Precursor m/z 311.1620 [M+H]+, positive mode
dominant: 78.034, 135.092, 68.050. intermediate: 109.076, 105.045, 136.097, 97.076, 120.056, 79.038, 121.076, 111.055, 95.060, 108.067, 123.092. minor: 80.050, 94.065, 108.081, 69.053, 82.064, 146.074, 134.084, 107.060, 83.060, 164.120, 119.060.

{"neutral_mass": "310.1542", "formula": "C16H18N6O", "fragments": "135.092 C8H11N2+; 78.034 C5H4N+; 68.050 C4H6N+", "groups": "tertiary amine, pyridine, pyrazole", "smiles": "Cc1cc(C)n(C2CN(Cc3nc(-c4ccccn4)no3)C2)n1", "name": "2-(5-{[3-(3,5-dimethyl-1H-pyrazol-1-yl)azetidin-1-yl]methyl}-1,2,4-oxadiazol-3-yl)pyridine", "instrument": "Bruker timsTOF Pro 2", "collision_energy": "60 eV", "ccs": "168.4"}
